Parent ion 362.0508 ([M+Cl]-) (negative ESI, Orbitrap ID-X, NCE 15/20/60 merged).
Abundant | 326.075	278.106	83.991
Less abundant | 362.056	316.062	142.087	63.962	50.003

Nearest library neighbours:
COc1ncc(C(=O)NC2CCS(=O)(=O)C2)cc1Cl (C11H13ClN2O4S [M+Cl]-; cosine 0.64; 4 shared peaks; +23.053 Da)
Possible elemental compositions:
C12H17N5O2S2 (-3.0 ppm), C12H20ClFNO4P (+3.5 ppm), C10H16F3N5S2 (+4.5 ppm); 37 CHNOPSFCl formulas within 5 ppm
Formula:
C12H17N5O2S2
Identify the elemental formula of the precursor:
C12H17ClN5O2S2-
Suggested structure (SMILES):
COCCc1nsc(NC(C)CNC(=O)c2ccsn2)n1
